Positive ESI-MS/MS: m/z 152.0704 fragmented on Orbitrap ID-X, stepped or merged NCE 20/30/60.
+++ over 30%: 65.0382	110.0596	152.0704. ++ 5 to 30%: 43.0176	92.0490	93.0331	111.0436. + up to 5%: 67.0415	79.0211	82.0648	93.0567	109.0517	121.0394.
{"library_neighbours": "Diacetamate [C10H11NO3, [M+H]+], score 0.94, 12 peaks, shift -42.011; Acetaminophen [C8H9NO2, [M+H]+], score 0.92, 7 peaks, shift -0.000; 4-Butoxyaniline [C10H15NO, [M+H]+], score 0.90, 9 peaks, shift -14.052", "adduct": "[M+H]+", "candidate_formulas": "C8H9NO2 (-1.4 ppm), C3H10ClN5 (+4.3 ppm)", "formula": "C8H9NO2", "fragments": "110.0596 C6H8NO+, 65.0382 C5H5+, 43.0176 C2H3O+", "class": "Benzenoids > Benzene and substituted derivatives", "groups": "amide, phenol, benzene ring", "smiles": "CC(=O)Nc1cccc(O)c1", "name": "3-Acetamidophenol", "reported_from": "Nicotiana tabacum"}
